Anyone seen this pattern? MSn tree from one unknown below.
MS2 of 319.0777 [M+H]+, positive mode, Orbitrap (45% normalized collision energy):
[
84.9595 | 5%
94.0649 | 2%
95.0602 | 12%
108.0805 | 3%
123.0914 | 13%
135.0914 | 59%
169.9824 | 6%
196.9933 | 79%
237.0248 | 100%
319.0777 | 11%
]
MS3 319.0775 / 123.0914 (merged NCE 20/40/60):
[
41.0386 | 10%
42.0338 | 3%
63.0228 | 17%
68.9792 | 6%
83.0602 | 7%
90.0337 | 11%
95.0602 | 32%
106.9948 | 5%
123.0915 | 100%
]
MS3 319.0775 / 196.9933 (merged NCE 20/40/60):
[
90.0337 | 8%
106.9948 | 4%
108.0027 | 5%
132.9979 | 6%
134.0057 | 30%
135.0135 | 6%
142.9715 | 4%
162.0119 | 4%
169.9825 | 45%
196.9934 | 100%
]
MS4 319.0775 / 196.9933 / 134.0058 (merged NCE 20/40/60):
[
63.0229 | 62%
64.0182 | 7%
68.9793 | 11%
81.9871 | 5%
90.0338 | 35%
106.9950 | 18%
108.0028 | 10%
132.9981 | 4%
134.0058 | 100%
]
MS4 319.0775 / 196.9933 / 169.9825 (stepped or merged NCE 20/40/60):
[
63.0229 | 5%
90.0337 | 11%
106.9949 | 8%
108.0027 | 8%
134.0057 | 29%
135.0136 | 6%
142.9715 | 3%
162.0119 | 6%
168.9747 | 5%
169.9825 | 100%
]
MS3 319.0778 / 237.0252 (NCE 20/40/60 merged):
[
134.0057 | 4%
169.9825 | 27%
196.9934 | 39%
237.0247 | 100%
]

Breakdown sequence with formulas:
C15H16ClN4S+, minus C8H5ClN2S gives C7H11N2+
C15H16ClN4S+, minus C7H10N2 gives C8H6ClN2S+, minus CH2ClN gives C7H4NS+
C15H16ClN4S+, minus C7H10N2 gives C8H6ClN2S+, minus CHN gives C7H5ClNS+
C15H16ClN4S+, minus C4H6N2 gives C11H10ClN2S+
- Predicted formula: C15H15ClN4S
- Suggested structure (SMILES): Cc1cnn(CC2CN(c3nc4c(Cl)cccc4s3)C2)c1
